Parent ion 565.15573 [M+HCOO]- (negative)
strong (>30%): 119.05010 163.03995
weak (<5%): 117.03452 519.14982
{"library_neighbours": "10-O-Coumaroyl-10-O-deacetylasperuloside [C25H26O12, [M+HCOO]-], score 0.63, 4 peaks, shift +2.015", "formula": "C25H28O12", "fragments": "519.14982 C25H27O12-, 163.03995 C9H7O3-, 119.05010 C8H7O-", "neutral_losses": "CH2O2 (formic acid from the adduct) to 519.14982", "class": "Tannins / Hydrolyzable tannins", "groups": "carboxylic acid; ester; alcohol; methoxy; glycoside; benzene ring", "smiles": "COc1cc(C(=O)OCC2OC(Oc3ccccc3C=CC(=O)O)C(O)C(O)C2O)cc(OC)c1OC", "instrument": "Orbitrap ID-X", "collision_energy": "stepped or merged NCE 15/20/60"}
